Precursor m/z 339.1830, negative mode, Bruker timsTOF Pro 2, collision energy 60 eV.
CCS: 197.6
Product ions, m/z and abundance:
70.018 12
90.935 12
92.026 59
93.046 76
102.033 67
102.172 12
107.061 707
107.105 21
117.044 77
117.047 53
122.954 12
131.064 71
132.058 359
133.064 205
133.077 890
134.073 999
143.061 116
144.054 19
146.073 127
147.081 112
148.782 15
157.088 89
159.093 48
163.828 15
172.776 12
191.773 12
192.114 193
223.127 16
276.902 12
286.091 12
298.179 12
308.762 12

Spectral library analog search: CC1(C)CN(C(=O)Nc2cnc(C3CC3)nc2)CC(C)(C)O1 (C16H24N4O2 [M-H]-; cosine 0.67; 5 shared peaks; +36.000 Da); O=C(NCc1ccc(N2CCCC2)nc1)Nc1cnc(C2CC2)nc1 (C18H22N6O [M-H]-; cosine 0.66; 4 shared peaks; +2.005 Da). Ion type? [M-H]-. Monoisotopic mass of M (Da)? 340.1899. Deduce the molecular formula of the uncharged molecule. C19H24N4O2. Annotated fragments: 134.073 C7H8N3-; 133.077 C8H9N2-; 107.061 C6H7N2-. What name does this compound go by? N-benzyl-2-{3,5,6,7-tetrahydrospiro[imidazo[4,5-c]pyridine-4,4'-oxan]-5-yl}acetamide. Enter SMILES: O=C(CN1CCc2nc[nH]c2C12CCOCC2)NCc1ccccc1.
